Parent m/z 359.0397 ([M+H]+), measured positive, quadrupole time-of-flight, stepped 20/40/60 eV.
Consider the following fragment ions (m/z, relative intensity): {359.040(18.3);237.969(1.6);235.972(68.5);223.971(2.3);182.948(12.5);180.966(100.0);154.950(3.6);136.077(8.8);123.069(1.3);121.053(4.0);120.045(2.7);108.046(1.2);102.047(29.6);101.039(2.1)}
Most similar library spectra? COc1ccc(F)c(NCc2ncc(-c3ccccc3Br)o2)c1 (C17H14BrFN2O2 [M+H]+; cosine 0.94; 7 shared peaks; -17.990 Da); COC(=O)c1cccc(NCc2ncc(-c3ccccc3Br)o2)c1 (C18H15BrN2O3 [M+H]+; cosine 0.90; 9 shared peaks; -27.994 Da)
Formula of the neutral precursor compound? C17H15BrN2O2
Major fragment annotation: 235.972 C10H7BrNO+, 154.950 C6H4Br+, 136.077 C8H10NO+, 121.053 C7H7NO+
Present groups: methoxy, aniline nitrogen, benzene ring, aryl bromide
Inferred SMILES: COc1ccccc1NCc1ncc(-c2ccccc2Br)o1
